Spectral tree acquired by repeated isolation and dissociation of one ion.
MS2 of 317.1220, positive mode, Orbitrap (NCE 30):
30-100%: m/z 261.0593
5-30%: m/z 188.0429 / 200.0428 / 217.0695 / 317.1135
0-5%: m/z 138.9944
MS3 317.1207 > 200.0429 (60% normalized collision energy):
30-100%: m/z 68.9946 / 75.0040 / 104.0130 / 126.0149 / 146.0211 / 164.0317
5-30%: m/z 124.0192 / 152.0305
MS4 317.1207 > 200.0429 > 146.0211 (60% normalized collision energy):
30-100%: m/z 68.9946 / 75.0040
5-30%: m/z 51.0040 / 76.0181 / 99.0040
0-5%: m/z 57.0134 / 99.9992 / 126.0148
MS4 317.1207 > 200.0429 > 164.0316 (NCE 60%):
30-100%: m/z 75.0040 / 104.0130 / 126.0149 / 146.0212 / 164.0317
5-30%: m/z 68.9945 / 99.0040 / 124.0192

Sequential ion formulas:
C13H16F3N4O2+ -(C5H11NO2)-> C8H5F3N3+ -(C2H2N2)-> C6H3F3N+
Adduct	[M+H]+
Formula	C13H15F3N4O2
Smiles	CC(C)(C)OC(=O)NCc1nnc2cc(C(F)(F)F)ccn12
